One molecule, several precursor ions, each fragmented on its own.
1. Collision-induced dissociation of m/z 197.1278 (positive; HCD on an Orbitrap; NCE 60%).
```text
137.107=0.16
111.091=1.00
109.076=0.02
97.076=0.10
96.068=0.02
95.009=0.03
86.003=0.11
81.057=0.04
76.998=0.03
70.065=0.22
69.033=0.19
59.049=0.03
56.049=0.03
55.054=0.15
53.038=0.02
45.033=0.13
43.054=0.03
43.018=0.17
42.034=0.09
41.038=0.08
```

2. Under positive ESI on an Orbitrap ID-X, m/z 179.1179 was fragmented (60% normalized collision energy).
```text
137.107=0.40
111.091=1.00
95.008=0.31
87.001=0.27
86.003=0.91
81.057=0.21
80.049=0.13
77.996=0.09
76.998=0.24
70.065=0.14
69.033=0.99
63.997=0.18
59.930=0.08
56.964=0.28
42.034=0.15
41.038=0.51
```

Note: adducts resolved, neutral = 196.1205 from 197.1278 as [M+H]+, 196.1212 from 179.1179 as [M+H-H2O]+.
- Formula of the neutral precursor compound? C10H16N2O2
- Identify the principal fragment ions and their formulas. from the [M+H]+ precursor, 137.107 C8H13N2+, 111.091 C6H11N2+, 69.033 C4H5O+, 55.054 C4H7+, 43.018 C2H3O+
- What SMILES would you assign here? Cc1nn(C(C)CC(=O)O)c(C)c1C
